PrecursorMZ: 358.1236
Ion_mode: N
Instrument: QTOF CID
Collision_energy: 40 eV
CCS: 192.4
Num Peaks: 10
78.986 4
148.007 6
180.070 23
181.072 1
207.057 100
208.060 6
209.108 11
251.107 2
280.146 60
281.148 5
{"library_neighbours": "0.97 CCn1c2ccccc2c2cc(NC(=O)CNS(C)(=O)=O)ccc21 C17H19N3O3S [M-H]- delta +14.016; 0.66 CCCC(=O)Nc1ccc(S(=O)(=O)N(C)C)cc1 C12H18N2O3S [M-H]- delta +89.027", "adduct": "[M-H]-", "neutral_mass": "359.1304", "formula": "C18H21N3O3S", "fragments": "280.146 C17H18N3O-; 209.108 C14H13N2-; 207.057 C13H7N2O-; 148.007 C4H6NO3S-; 78.986 CH3O2S-", "smiles": "CCn1c2ccccc2c2cc(NC(=O)CN(C)S(C)(=O)=O)ccc21"}
